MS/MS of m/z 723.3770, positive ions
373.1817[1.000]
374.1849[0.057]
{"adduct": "[2M+Na]+", "formula": "C15H25F3N4O2", "rdbe": "4", "instrument": "Bruker timsTOF Pro 2", "collision_energy": "stepped 20/40/60 eV", "ccs": "248.3"}
